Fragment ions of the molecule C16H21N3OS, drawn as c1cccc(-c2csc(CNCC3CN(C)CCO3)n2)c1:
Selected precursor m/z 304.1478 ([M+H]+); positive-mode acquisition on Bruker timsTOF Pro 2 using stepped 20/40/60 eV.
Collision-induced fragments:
72.0820 14, 91.0558 4, 100.0756 61, 134.0195 31, 135.0255 20, 149.0962 13, 162.0362 60, 174.0370 21, 304.1483 100
Collision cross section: 165.0
